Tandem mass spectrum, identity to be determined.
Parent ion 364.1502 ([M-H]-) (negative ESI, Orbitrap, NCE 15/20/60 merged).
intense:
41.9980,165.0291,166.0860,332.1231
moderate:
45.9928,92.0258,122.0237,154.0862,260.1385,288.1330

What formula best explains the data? C17H23N3O6. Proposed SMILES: COC(=O)C(CC(C)C)NC(=O)CCNC(=O)c1ccc([N+](=O)[O-])cc1.
